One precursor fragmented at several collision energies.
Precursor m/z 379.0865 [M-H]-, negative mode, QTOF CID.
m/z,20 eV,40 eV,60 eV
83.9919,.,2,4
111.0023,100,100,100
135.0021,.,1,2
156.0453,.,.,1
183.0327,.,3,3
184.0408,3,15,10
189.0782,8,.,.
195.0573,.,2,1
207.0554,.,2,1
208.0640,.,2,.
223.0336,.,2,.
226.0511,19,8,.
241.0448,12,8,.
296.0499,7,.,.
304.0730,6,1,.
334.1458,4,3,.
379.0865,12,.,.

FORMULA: C19H16N4O3S
SMILES: Cc1noc(C)c1NC(=O)c1oc2ccccc2c1CSc1ncccn1
